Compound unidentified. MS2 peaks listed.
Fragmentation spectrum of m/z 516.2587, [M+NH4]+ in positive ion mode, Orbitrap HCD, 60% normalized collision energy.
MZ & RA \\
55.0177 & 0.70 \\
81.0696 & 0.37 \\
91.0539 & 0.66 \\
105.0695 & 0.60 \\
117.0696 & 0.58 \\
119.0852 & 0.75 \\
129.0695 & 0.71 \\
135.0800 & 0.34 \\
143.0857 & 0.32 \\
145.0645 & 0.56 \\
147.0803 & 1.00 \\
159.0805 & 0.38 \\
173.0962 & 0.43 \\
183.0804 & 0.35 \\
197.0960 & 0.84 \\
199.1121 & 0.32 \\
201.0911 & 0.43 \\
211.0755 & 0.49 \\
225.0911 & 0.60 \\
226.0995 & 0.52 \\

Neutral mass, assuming [M+NH4]+: 516.2587 - 18.0338 = 498.2249 Da.
134 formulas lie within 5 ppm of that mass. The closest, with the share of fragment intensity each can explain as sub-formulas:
C29H33ClF2N2O -0.1 ppm, 100%
C22H27FN10O3 -0.6 ppm, 100%
C28H34O8 -1.0 ppm, 100%
C24H30F4N4O3 -1.1 ppm, 100%
C27H29F3N4O2 +1.2 ppm, 100%
Coverage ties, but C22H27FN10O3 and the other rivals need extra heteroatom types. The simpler C28H34O8 is right (-1.0 ppm; RDBE 12).
Reading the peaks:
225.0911 C15H13O2+, loss of C13H25NO6
197.0960 C14H13O+, loss of C14H25NO7
147.0803 C10H11O+, loss of C18H27NO7
129.0695 C10H9+, loss of C18H29NO8
119.0852 C9H11+, loss of C19H27NO8
117.0696 C9H9+, loss of C19H29NO8
105.0695 C8H9+, loss of C20H29NO8
91.0539 C7H7+, loss of C21H31NO8
55.0177 C3H3O+, loss of C25H35NO7
Fragment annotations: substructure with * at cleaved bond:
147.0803 *C1=C(C)C(c2ccoc2)CC1*
55.0177 *C=CC(*)=O
Answer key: Deacetylnimbin (C28H34O8); SMILES COC(=O)CC1C2(C)C3=C(C)C(c4ccoc4)CC3OC2C(O)C2C(C)(C(=O)OC)C=CC(=O)C21C
Biosynthesis-based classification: Terpenoids / Triterpenoids
